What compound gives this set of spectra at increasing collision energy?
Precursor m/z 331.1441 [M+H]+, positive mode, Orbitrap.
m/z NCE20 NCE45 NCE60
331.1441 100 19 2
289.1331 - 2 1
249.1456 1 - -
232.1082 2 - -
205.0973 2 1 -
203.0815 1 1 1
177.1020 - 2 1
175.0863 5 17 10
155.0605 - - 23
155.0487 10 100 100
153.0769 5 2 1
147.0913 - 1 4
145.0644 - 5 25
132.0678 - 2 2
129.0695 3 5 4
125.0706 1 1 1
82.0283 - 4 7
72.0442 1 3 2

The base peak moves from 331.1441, C21H19N2O2+, at the lowest energy to 155.0487, C11H7O+, at the highest.
Fragments: 175.0863 C10H11N2O+, 155.0605 C10H7N2+, 155.0487 C11H7O+, 145.0644 C10H9O+
Formula: C21H18N2O2
Smiles: CN1C(=O)CCc2cc(NC(=O)c3cccc4ccccc34)ccc21
